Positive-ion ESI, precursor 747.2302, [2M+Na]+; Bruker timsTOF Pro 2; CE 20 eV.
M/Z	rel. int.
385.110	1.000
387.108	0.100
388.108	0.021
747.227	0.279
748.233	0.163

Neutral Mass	362.1201
Formula	C20H18N4OS
